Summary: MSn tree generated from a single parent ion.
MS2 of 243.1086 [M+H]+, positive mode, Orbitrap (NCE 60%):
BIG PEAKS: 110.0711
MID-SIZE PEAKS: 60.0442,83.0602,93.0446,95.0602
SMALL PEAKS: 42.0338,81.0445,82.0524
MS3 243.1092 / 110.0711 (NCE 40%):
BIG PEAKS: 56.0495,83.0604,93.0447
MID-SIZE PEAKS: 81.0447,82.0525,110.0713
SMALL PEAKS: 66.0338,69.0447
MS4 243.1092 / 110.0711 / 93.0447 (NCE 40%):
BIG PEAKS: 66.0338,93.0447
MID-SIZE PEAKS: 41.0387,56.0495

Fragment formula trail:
C9H15N4O4+, minus C4H7NO4 gives C5H8N3+, minus H3N gives C5H5N2+
1. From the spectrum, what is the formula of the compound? C9H14N4O4
2. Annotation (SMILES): OCC(N)C(=O)NC(Cc1cnc[nH]1)C(=O)O
3. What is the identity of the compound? Ser-His
